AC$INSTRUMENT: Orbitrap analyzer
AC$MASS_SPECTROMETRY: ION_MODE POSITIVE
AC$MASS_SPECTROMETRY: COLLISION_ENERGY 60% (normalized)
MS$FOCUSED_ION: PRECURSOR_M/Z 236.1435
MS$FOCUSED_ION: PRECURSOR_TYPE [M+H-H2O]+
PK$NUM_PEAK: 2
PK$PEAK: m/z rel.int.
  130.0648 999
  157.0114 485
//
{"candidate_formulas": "C17H19NO (+0.5 ppm), C9H21ClFN5 (-0.6 ppm), C7H17F2N7O (+2.1 ppm), C9H23N3O3S (+3.1 ppm), C14H20FNO2 (-4.0 ppm)", "formula": "C17H19NO", "fragments": "130.0648 C9H8N+", "smiles": "CC1C(O)CN1C(c1ccccc1)c1ccccc1"}
